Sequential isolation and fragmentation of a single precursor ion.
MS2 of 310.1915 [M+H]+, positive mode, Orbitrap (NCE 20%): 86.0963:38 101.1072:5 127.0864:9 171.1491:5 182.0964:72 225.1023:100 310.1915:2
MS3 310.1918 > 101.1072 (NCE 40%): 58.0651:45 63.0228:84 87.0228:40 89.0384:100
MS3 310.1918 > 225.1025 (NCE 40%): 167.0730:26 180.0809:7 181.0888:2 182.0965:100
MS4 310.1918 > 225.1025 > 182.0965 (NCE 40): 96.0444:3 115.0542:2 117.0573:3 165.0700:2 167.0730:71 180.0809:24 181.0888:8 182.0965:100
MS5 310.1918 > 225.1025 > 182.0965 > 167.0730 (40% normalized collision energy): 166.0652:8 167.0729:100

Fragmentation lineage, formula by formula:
C19H24N3O+ -(C14H11NO)-> C5H13N2+
C19H24N3O+ -(C5H11N)-> C14H13N2O+ -(CHNO)-> C13H12N+ -(CH3)-> C12H9N+
{"formula": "C19H23N3O", "smiles": "O=C(NC(Cc1ccccn1)c1ccccc1)N1CCCCC1"}
